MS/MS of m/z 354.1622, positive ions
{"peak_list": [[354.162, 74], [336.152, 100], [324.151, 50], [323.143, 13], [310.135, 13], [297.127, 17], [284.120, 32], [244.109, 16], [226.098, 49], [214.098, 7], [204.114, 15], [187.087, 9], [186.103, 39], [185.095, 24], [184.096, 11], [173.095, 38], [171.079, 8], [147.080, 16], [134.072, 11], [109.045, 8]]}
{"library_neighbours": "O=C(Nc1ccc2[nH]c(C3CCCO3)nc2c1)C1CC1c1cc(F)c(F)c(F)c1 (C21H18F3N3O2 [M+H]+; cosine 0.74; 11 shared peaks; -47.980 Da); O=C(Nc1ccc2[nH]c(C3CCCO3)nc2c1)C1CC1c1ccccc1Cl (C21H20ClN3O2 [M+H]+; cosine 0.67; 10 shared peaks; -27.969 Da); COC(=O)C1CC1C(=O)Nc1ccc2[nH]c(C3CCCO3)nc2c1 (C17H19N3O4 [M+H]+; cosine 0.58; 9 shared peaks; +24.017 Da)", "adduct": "[M+H]+", "neutral_mass": "353.1540", "formula": "C20H20FN3O2", "fragments": "336.152 C20H19FN3O+, 324.151 C19H19FN3O+, 323.143 C19H18FN3O+, 310.135 C18H17FN3O+, 284.120 C16H15FN3O+, 244.109 C13H14N3O2+, 226.098 C13H12N3O+, 186.103 C11H12N3+", "smiles": "O=C(CCc1ccc(F)cc1)Nc1ccc2[nH]c(C3CCCO3)nc2c1", "instrument": "Bruker timsTOF Pro 2", "collision_energy": "40 eV", "ccs": "191.5"}
